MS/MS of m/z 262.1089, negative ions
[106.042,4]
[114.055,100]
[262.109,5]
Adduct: [M-H]-
Neutral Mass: 263.1158
Candidate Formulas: C7H17N7O2S (-1.0 ppm), C14H17NO4 (+1.6 ppm), C7H14F5N5 (-2.9 ppm), C9H17F4NO3 (+6.5 ppm); 14 CHNOPSFCl formulas within 10 ppm
Formula: C14H17NO4
Fragments: 114.055 C5H8NO2-; 106.042 C7H6O-
Smiles: C1CC(C(=O)O)CN1C(=O)Cc1ccc(OC)cc1
Instrument: Bruker timsTOF Pro 2
Collision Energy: 20 eV
Ccs: 175.1
